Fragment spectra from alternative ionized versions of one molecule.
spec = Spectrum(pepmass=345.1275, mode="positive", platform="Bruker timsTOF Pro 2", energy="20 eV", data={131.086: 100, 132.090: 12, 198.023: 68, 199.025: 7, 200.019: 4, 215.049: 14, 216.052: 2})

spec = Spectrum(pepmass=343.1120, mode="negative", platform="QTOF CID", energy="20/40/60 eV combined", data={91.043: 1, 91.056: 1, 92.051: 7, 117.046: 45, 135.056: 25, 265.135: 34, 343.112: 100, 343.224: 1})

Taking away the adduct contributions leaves 344.1202 from 345.1275 as [M+H]+, 344.1193 from 343.1120 as [M-H]-.
FORMULA: C18H20N2O3S
FRAGMENTS: from the [M+H]+ precursor, 198.023 C8H8NO3S+, 131.086 C10H11+
SMILES: CS(=O)(=O)Nc1ccccc1C(=O)NC1CCCc2ccccc21
